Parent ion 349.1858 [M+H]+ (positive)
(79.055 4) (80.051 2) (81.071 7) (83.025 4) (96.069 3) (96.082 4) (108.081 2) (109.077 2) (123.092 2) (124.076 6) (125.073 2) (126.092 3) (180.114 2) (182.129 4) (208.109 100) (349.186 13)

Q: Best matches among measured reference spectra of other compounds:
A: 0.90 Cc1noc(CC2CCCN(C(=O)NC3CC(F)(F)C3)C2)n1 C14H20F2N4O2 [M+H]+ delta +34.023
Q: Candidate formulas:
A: C10H21FN10O3 (+0.9 ppm), C17H27ClF2N2O (+1.5 ppm), C15H23F3N4O2 (+3.5 ppm), C12H27F3N4O2S (-6.2 ppm), C8H20F4N10O (+7.9 ppm); 40 CHNOPSFCl formulas within 10 ppm
Q: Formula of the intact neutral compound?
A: C15H23F3N4O2
Q: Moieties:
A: urea; piperidine; trifluoromethyl
Q: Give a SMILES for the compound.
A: c1(CC2CCCN(C(=O)NC(C(C)C)C(F)(F)F)C2)nc(C)no1
Q: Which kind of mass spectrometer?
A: Bruker timsTOF Pro 2
Q: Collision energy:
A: stepped 20/40/60 eV
Q: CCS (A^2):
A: 176.7
